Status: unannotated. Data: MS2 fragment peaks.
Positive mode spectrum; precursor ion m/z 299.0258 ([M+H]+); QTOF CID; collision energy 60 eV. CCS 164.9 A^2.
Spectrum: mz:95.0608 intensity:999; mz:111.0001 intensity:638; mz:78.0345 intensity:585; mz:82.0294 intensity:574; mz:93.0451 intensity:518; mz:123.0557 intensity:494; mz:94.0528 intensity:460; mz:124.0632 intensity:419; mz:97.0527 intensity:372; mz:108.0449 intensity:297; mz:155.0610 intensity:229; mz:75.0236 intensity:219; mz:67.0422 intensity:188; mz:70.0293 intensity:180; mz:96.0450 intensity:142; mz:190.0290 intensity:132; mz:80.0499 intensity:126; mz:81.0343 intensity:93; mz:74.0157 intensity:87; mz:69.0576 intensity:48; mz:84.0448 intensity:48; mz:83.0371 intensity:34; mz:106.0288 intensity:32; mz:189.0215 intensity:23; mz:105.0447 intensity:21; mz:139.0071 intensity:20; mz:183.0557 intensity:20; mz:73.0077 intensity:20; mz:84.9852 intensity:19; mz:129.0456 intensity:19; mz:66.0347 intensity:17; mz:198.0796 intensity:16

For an [M+H]+ ion, the uncharged species has mass 299.0258 - 1.0073 = 298.0185 Da.
Of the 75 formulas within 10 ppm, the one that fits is C12H11ClN2O3S (+2.1 ppm, RDBE 8).
Product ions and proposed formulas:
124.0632 C6H8N2O+, loss of C6H4ClO2S
123.0557 C6H7N2O+, loss of C6H5ClO2S
111.0001 C6H4Cl+, loss of C6H8N2O3S
95.0608 C5H7N2+, loss of C7H5ClO3S
94.0528 C5H6N2+, loss of C7H6ClO3S
93.0451 C5H5N2+, loss of C7H7ClO3S
78.0345 C5H4N+, loss of C7H8ClNO3S
Annotated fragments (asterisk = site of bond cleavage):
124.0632 *Nc1cc(OC)ccn1
123.0557 *Nc1cc(OC)ccn1
111.0001 *c1ccc(Cl)cc1
95.0608 *Nc1cc(*)ccn1
Formula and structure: C12H11ClN2O3S; COc1ccnc(NS(=O)(=O)c2ccc(Cl)cc2)c1
